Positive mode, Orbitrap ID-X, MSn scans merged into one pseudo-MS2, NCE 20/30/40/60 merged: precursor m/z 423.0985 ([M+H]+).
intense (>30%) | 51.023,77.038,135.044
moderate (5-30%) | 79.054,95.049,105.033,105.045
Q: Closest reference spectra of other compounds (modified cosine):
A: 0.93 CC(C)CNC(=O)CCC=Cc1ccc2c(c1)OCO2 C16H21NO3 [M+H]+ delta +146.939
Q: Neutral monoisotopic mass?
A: 422.0912
Q: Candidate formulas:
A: C20H17F3N2O3S (+0.1 ppm), C18H19F4O5P (+1.4 ppm), C16H19N6O4PS (-3.3 ppm); 137 CHNOPSFCl formulas within 5 ppm
Q: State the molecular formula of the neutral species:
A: C20H17F3N2O3S
Q: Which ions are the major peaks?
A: 135.044 C8H7O2+, 95.049 C6H7O+, 77.038 C6H5+
Q: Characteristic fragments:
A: 135.044 = methylenedioxybenzyl or methoxybenzoyl; 77.038 = phenyl
Q: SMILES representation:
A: OCc1cnc(SCc2cccc(C(F)(F)F)c2)n1Cc1ccc2c(c1)OCO2
